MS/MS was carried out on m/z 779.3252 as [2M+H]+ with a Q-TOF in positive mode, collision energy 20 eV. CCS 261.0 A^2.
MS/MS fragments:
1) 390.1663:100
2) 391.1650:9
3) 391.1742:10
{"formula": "C19H23N3O6", "precursor_ion": "C38H47N6O12+"}
